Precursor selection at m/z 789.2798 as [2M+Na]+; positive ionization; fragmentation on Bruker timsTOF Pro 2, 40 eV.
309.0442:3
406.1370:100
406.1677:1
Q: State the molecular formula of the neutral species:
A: C18H20F3N3O3
